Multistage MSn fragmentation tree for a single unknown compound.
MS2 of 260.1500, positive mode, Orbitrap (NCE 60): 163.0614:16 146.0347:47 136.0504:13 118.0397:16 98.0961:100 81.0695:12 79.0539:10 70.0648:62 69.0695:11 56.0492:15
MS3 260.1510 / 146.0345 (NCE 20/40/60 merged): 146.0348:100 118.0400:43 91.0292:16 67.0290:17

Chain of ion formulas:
C13H18N5O+, minus C6H14N2 gives C7H4N3O+
adduct: [M+H]+
formula: C13H17N5O
smiles: CC1NCCCC1NC(=O)c1cnc2nccn2c1
